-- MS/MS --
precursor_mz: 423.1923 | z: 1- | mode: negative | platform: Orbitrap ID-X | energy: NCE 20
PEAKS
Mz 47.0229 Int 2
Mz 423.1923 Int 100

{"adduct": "[M-H]-", "candidate_formulas": "C22H30F2N2O2S (-0.1 ppm), C14H32ClF3N6OS (-0.7 ppm), C11H31Cl2FN10O2 (+0.8 ppm), C25H24N6O (-3.7 ppm), C23H31F2O3P (+4.0 ppm); 65 CHNOPSFCl formulas within 5 ppm", "formula": "C25H24N6O", "precursor_ion": "C25H23N6O-"}
